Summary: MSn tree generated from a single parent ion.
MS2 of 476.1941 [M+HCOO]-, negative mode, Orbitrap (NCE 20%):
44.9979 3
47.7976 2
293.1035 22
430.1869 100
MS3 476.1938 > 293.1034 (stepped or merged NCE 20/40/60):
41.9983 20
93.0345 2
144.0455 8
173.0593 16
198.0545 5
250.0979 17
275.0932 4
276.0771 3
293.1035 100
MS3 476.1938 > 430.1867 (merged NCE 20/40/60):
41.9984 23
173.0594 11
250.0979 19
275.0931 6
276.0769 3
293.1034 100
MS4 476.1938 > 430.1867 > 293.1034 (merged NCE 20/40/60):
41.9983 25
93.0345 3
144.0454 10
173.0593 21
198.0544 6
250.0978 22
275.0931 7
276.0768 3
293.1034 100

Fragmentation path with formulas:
C25H26N5O5- -(C9H13NO3)-> C16H13N4O2-
C25H26N5O5- -(CH2O2)-> C24H24N5O3- -(C8H11NO)-> C16H13N4O2-
Q: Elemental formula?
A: C24H25N5O3
Q: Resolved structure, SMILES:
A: c1cc(-c2nn(C3CCCN(C(=O)C=C)C3)c(N)c2C(N)=O)ccc1Oc1ccccc1
Q: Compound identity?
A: Btk inhibitor 2
